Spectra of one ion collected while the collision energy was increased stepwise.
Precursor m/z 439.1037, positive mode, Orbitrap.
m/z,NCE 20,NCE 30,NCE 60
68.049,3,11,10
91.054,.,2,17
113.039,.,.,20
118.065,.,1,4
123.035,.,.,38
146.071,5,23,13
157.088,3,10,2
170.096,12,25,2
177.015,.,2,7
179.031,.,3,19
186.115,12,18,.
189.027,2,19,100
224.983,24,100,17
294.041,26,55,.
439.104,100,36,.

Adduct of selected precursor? [M+H]+
Main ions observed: 294.041 C11H11F3NO3S+; 224.983 C7H4F3O3S+; 146.071 C8H8N3+; 68.049 C4H6N+
Chemical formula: C19H17F3N4O3S
Annotated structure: O=S(=O)(c1ccc(OC(F)(F)F)cc1)N1CCC(n2cc(-c3ccccc3)nn2)C1
